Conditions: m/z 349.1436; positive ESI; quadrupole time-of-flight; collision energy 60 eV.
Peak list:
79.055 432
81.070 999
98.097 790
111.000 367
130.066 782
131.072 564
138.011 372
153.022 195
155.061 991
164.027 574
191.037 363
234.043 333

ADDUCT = [M+H]+
NEUTRAL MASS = 348.1353
CANDIDATE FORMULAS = C9H19F3N6O5 (-1.7 ppm), C17H21ClN4O2 (+2.9 ppm), C10H26FN4O4PS (-9.5 ppm); 82 CHNOPSFCl formulas within 10 ppm
FORMULA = C17H21ClN4O2
SMILES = c1(C)cn(-c2ccc(Cl)cc2)nc1NC(=O)NC1CCCCC1O
